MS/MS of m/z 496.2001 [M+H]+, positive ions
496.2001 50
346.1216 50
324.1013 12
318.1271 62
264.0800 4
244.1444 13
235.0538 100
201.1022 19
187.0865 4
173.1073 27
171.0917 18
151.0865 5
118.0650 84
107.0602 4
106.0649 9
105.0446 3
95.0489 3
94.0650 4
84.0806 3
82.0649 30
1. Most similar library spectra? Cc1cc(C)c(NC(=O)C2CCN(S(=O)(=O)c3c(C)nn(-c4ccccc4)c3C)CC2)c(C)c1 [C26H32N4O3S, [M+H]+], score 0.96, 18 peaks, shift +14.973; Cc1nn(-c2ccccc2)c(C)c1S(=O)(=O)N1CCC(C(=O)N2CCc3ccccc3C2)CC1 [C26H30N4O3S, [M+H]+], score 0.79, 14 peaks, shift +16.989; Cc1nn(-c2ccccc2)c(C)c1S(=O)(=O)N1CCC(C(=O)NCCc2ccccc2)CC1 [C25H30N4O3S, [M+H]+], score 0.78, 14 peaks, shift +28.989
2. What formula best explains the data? C25H29N5O4S
3. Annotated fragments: 318.1271 C16H20N3O2S+, 235.0538 C11H11N2O2S+, 118.0650 C8H8N+
4. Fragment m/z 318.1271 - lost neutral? C9H10N2O2
5. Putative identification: 1-[(3,5-DIMETHYL-1-PHENYL-1H-PYRAZOL-4-YL)SULFONYL]-N-(4-ACETAMIDOPHENYL)PIPERIDINE-4-CARBOXAMIDE
6. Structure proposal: CC(=O)Nc1ccc(NC(=O)C2CCN(S(=O)(=O)c3c(C)nn(-c4ccccc4)c3C)CC2)cc1
7. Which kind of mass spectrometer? Orbitrap ID-X
8. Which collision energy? merged NCE 20/30/60
